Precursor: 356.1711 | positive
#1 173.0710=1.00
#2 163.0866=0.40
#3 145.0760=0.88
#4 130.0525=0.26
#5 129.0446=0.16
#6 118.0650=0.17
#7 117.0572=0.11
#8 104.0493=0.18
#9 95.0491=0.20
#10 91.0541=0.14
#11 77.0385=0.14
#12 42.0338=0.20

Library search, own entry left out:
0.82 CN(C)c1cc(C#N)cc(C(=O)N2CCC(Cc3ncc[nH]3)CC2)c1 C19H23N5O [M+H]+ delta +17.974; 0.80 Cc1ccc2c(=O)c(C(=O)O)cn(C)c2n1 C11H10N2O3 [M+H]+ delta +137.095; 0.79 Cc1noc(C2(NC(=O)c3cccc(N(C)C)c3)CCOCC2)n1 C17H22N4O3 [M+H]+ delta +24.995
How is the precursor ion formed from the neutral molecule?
[M+H]+
Mass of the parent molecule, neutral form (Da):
355.1644
Molecular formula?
C18H21N5O3
Assign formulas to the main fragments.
173.0710 C10H9N2O+; 163.0866 C9H11N2O+; 145.0760 C9H9N2+; 130.0525 C8H6N2+; 95.0491 C6H7O+
What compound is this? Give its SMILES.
CN1C(=O)NC2(CCN(C(=O)c3cc(C#N)cc(N(C)C)c3)CC2)C1=O
Which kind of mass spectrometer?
Orbitrap ID-X, MSn scans merged into one pseudo-MS2
CE:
NCE 20/30/40/60 merged
